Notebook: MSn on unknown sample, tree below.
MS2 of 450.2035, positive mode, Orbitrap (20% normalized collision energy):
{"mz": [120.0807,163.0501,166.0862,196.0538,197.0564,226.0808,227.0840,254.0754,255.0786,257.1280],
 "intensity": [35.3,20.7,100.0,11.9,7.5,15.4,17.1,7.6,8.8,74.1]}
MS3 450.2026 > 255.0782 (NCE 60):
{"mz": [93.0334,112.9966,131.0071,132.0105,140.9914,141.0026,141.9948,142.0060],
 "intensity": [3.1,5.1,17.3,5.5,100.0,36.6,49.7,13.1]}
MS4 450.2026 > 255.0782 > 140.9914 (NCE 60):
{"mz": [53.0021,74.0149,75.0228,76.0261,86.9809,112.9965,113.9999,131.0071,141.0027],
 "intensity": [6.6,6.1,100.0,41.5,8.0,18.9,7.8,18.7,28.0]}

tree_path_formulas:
C25H28N3O5+ -(C11H17NO2)-> C14H11N2O3+
Question: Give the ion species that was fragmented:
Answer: [M+H]+
Question: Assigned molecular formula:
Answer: C25H27N3O5
Question: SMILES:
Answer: O=C(NC(Cc1ccccc1)C(=O)O)C1CCC(Cn2c(=O)[nH]c3ccccc3c2=O)CC1
